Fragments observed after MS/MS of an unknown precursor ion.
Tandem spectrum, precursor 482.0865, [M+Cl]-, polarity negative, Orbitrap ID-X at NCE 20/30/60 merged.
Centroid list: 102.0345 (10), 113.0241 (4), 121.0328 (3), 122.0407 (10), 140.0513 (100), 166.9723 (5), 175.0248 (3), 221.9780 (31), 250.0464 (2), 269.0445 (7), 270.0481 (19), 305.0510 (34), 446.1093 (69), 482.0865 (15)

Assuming [M+Cl]-, subtracting the adduct gives 482.0865 - 34.9694 = 447.1171 Da for the neutral.
With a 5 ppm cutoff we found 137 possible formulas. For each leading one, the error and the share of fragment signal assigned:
C14H21N7O8S -0.3 ppm, 100%
C22H25NO5S2 -0.7 ppm, 100%
C20H19F2N5O3S -1.3 ppm, 100%
C22H23ClFN3O2S -2.8 ppm, 98%
Coverage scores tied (C22H23ClFN3O2S, C14H21N7O8S); formula set to C22H23ClFN3O2S (-2.8 ppm, RDBE 12).
My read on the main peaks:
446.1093 C22H22ClFN3O2S-, loss of hydrogen chloride (ClH)
140.0513 C7H7FNO-, loss of C15H16Cl2N2OS
122.0407 C7H5FN-, loss of C15H18Cl2N2O2S
102.0345 C7H4N-, loss of C15H19Cl2FN2O2S
Bond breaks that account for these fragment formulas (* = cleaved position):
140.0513 *Nc1ccc(CO)c(F)c1
122.0407 *Cc1ccc(N*)cc1F
Answer: C22H23ClFN3O2S, c1(F)cc(NC(=O)NCc2sc(C(C)(C)C)nc2-c2cccc(Cl)c2)ccc1CO
